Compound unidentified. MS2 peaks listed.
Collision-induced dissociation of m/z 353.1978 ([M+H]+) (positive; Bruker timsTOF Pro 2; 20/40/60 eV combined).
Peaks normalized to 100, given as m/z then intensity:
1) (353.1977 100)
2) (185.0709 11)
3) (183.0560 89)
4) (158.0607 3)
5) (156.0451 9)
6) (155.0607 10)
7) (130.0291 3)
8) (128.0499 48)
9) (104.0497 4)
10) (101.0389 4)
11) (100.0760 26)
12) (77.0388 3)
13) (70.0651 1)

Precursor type [M+H]+; M(neutral) = 353.1978 - 1.0073 = 352.1905 Da.
Formula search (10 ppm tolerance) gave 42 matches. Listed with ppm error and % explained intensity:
C11H26FN8O2P +1.4 ppm, 85%
C20H24N4O2 +1.7 ppm, 100%
C15H25ClN8 +4.1 ppm, 77%
Formula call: C20H24N4O2 | +1.7 ppm | RDBE 11
What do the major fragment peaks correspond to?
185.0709 C11H9N2O+, loss of C9H16N2O
183.0560 C11H7N2O+, loss of C9H18N2O
155.0607 C10H7N2+, loss of C10H18N2O2
100.0760 C5H10NO+, loss of C15H15N3O; methylene-morpholinium
Structural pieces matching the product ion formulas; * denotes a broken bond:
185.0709 *C(=O)c1cncnc1-c1ccccc1
183.0560 *C(=O)c1cncnc1-c1ccccc1
155.0607 *c1cncnc1-c1ccccc1
100.0760 *CN1CCOCC1
Formula C20H24N4O2 - structure N1(CC2CCN(C(=O)c3cncnc3-c3ccccc3)C2)CCOCC1.
